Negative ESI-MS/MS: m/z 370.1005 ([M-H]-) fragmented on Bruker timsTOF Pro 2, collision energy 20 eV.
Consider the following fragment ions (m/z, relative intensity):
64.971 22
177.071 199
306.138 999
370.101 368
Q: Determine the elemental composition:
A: C16H22ClN3O3S
Q: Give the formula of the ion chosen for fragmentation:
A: C16H21ClN3O3S-
Q: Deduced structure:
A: O=C(c1cccc(Cl)c1)N1CC(S(=O)(=O)NCCN2CCCC2)C1
